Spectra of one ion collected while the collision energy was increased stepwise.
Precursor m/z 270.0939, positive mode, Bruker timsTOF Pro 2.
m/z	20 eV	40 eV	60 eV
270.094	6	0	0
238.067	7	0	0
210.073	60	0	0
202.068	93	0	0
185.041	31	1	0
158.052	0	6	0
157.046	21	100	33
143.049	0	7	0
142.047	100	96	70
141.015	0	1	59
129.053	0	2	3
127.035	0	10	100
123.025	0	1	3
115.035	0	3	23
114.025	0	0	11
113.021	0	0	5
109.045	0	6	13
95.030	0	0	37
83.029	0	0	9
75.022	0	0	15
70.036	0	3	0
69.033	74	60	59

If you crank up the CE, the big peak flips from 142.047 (C7H6F2N+) to 127.035 (C7H5F2+).
Question: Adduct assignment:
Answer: [M+H]+
Question: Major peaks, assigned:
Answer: 210.073 C11H10F2NO+; 202.068 C9H10F2NO2+; 185.041 C9H7F2O2+; 157.046 C8H7F2O+; 142.047 C7H6F2N+; 141.015 C7H3F2O+; 127.035 C7H5F2+; 115.035 C6H5F2+
Question: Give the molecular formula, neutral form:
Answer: C13H13F2NO3
Question: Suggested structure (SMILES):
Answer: COC(=O)C(NC(=O)C1CC1)c1cc(F)ccc1F
